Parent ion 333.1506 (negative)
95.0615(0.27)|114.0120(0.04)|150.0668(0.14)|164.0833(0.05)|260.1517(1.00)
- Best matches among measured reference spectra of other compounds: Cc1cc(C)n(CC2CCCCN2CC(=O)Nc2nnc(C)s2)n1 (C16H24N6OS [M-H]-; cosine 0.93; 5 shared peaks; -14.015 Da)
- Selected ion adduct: [M-H]-
- State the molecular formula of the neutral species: C15H22N6OS
- Which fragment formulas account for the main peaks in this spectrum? 114.0120 C3H4N3S-, 95.0615 C5H7N2-
- What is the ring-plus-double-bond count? 8
- Which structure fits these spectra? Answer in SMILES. Cc1cc(C)n(CC2CCCN2CC(=O)Nc2nnc(C)s2)n1
- What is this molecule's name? 2-{2-[(3,5-dimethyl-1H-pyrazol-1-yl)methyl]pyrrolidin-1-yl}-N-(5-methyl-1,3,4-thiadiazol-2-yl)acetamide
- MS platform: Bruker timsTOF Pro 2
- Collision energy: 40 eV
- CCS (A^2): 182.8
